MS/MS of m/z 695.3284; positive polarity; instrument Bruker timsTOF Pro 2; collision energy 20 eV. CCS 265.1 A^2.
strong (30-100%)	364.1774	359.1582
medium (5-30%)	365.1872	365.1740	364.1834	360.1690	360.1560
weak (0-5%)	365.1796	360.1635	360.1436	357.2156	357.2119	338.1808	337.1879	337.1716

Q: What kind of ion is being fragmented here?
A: [2M+Na]+
Q: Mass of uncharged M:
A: 336.1699
Q: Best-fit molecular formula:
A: C18H20N6O
Q: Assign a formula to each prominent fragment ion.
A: 359.1582 C18H20N6NaO+
